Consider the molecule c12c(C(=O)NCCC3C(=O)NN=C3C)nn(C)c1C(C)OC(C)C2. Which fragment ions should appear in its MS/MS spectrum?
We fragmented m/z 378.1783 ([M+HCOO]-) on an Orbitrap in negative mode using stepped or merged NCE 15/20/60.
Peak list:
332.1729   100 "C16H22N5O3-"
164.0833   19 "C8H10N3O-"
41.9983   15 "CNO-"
80.0505   14 "C5H6N-"
44.9978   8
137.0726   5 "C7H9N2O-"
